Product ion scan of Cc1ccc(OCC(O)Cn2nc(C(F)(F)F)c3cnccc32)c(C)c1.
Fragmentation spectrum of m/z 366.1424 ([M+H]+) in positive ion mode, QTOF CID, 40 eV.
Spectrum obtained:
366.1439 [8%]
228.0751 [31%]
201.0511 [73%]
200.0436 [100%]
188.0435 [47%]
181.0452 [18%]
176.0825 [6%]
132.0560 [7%]
